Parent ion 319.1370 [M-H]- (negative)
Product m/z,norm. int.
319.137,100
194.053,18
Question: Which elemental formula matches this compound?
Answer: C16H18F2N4O
Question: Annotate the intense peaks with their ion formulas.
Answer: 194.053 C9H6F2N3-
Question: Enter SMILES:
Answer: O=C(CCC1CCNC1)Nc1cc(-c2cc(F)cc(F)c2)[nH]n1
Question: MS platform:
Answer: Orbitrap ID-X
Question: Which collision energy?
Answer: 20% (normalized)
